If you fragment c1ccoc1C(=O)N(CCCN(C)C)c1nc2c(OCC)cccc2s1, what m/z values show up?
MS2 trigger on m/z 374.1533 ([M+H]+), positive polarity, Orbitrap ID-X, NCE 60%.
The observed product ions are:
MZ:95.0124 abundance:100 annotation:C5H3O2+
MZ:86.0960 abundance:30 annotation:C5H12N+
MZ:58.0648 abundance:25 annotation:C3H8N+
MZ:205.0429 abundance:5 annotation:C10H9N2OS+
MZ:207.0583 abundance:4 annotation:C10H11N2OS+
MZ:235.0904 abundance:3 annotation:C12H15N2OS+
MZ:329.0954 abundance:3 annotation:C17H17N2O3S+
MZ:179.0272 abundance:3
